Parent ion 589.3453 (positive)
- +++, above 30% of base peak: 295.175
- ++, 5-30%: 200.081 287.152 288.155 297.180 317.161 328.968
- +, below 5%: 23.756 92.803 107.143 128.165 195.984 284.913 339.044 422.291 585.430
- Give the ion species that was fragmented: [2M+H]+
- So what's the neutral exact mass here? 294.1692
- What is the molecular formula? C14H22N4O3
- Main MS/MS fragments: 295.175 C14H23N4O3+
- Structural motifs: amide, lactam
- Report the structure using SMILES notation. Cc1noc(CCNC(=O)C2CC(=O)N(CC(C)C)C2)n1
- Exam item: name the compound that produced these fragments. N-[2-(3-methyl-1,2,4-oxadiazol-5-yl)ethyl]-1-(2-methylpropyl)-5-oxopyrrolidine-3-carboxamide
- Which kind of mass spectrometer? Bruker timsTOF Pro 2
- Energy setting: stepped 20/40/60 eV
- CCS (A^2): 229.8
